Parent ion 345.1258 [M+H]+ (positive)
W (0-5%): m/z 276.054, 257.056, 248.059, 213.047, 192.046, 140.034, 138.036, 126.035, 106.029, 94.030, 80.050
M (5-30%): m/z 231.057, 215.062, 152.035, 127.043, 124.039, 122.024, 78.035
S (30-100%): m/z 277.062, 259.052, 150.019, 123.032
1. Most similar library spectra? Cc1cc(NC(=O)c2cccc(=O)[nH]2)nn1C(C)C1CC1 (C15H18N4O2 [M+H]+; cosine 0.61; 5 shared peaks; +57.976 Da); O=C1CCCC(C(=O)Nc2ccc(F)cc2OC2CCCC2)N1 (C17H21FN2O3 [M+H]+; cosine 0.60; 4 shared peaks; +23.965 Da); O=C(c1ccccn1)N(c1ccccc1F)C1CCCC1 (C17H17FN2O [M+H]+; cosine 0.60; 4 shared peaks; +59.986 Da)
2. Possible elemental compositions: C18H17FN2O4 (+3.7 ppm), C11H20N8OS2 (-4.7 ppm), C14H23ClF2O5 (-4.9 ppm), C9H16F4N8S (+8.9 ppm), C13H20N4O5S (+9.0 ppm); 81 CHNOPSFCl formulas within 10 ppm
3. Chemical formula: C18H17FN2O4
4. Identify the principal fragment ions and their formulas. 277.062 C13H10FN2O4+, 150.019 C7H4NO3+, 123.032 C6H5NO2+
5. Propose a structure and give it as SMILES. O=C(O)c1cncc(C(=O)Nc2ccc(F)cc2OC2CCCC2)c1
6. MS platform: Bruker timsTOF Pro 2
7. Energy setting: 40 eV
